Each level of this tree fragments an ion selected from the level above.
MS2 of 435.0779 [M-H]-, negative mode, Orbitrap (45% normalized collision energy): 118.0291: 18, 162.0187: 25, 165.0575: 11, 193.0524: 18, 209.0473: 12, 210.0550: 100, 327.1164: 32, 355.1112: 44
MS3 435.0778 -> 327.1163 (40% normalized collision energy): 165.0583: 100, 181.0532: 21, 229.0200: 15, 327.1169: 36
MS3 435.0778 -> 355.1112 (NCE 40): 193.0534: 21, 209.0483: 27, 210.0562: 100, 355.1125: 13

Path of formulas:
C20H20ClN2O5S- -(CHClO2)-> C19H19N2O3S-
FORMULA	C20H21ClN2O5S
SMILES	O=C(Nc1ccccc1C(=O)O)c1cc(S(=O)(=O)N2CCCCCC2)ccc1Cl
